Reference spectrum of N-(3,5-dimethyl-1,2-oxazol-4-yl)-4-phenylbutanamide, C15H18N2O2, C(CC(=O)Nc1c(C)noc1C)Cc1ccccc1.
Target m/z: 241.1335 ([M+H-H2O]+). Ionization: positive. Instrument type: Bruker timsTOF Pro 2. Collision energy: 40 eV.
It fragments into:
MINOR (<5%): 77.0389 [C6H5+]	79.0546 [C6H7+]	93.0699 [C7H9+]	103.0548 [C8H7+]	115.0551 | INTERMEDIATE (5-30%): 78.0342 [C5H4N+]	104.0624 [C8H8+]	117.0701 [C9H9+]	132.0571 | DOMINANT (>30%): 91.0545 [C7H7+]	119.0860 [C9H11+]	147.0810 [C10H11O+]
Collision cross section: 159.2
